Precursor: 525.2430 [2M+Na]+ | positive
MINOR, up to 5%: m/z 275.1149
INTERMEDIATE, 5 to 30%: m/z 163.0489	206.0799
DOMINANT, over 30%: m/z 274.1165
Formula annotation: C12H17N3O3
Best-matching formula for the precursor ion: C24H34N6NaO6+
Putative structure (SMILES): O=C(O)CC1CCCN1C(=O)CCn1cccn1
Common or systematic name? 2-{1-[3-(1H-pyrazol-1-yl)propanoyl]pyrrolidin-2-yl}acetic acid
Instrument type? Bruker timsTOF Pro 2
Which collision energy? 40 eV
CCS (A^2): 212.6
